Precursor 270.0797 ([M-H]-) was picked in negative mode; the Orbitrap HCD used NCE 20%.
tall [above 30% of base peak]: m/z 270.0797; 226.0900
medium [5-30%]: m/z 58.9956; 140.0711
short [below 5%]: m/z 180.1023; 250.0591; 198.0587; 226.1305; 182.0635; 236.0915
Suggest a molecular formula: C12H17NO4S
Putative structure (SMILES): O=C(O)C1CC(NC(=O)C2CC3CCC2O3)CS1
